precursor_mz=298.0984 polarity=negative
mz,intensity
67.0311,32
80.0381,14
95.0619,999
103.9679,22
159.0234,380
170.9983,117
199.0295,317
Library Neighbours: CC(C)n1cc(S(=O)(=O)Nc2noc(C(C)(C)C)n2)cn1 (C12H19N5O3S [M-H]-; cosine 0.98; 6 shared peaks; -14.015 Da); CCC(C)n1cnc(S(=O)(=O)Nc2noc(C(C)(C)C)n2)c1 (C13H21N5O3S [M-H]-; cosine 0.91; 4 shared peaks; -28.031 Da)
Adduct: [M-H]-
Formula: C11H17N5O3S
Rdbe: 6
Smiles: CCn1cc(S(=O)(=O)Nc2noc(C(C)(C)C)n2)cn1
Instrument: Bruker timsTOF Pro 2
Collision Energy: 40 eV
Ccs: 174.0
